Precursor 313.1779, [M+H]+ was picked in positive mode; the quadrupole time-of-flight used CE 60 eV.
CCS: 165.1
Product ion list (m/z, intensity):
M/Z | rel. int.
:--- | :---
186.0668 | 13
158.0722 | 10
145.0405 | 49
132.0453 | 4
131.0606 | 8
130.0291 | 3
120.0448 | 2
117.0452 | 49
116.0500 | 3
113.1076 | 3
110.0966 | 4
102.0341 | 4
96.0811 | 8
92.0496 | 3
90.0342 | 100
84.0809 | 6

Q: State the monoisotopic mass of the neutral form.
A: 312.1699
Q: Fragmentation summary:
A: 132.0453 C8H6NO+, 116.0500 C8H6N+, 113.1076 C6H13N2+, 110.0966 C7H12N+, 102.0341 C7H4N+, 96.0811 C6H10N+, 90.0342 C6H4N+, 84.0809 C5H10N+
Q: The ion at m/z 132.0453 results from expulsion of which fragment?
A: C8H15N5
Q: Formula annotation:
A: C16H20N6O
Q: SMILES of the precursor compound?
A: N1(C2CCN(C(=O)c3ccccc3-n3cnnn3)C2)CCCC1
